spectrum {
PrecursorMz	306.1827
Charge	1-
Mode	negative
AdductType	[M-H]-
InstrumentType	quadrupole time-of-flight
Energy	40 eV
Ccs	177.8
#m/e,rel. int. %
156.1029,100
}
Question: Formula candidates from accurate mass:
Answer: C16H25N3O3 (+1.3 ppm), C10H26N7O2P (+4.6 ppm), C16H28ClF2N (+7.0 ppm); 15 CHNOPSFCl formulas within 10 ppm
Question: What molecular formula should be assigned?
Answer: C16H25N3O3
Question: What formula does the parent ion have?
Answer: C16H24N3O3-
Question: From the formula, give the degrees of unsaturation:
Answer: 6
Question: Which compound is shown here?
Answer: 4-methyl-1-[2-(1,3,5-trimethyl-1H-pyrazol-4-yl)acetamido]cyclohexane-1-carboxylic acid
Question: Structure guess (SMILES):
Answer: Cc1nn(C)c(C)c1CC(=O)NC1(C(=O)O)CCC(C)CC1
